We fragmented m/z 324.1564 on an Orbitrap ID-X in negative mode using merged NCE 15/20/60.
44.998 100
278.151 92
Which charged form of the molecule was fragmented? [M+HCOO]-
Neutral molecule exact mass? 279.1583
Candidate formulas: C14H21N3O3 (-0.3 ppm), C12H23F2N3S (+0.4 ppm), C8H22N7O2P (+3.4 ppm), C11H22FN3O4 (-4.4 ppm); 5 CHNOPSFCl formulas within 5 ppm
Molecular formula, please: C14H21N3O3
Major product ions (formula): 278.151 C14H20N3O3-
What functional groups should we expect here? amide; alcohol; pyridine
Assigned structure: CN(C)c1ccc(C(=O)NCC2(O)CCOCC2)cn1
